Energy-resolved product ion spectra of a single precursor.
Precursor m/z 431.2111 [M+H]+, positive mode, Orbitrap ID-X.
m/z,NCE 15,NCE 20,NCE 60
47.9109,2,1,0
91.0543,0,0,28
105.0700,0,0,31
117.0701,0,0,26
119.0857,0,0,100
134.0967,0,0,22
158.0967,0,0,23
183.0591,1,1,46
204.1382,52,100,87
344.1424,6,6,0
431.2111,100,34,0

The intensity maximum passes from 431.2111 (C22H31N4O3S+) at low energy to 119.0857 (C9H11+) at high energy.
Fragments: 204.1382 C13H18NO+; 183.0591 C8H11N2OS+; 158.0967 C11H12N+; 134.0967 C9H12N+; 119.0857 C9H11+; 117.0701 C9H9+; 105.0700 C8H9+; 91.0543 C7H7+
Formula: C22H30N4O3S
Smiles: Cc1ccc(C(CN2CCOCC2)NC(=O)C(=O)NCCc2sc(C)nc2C)cc1
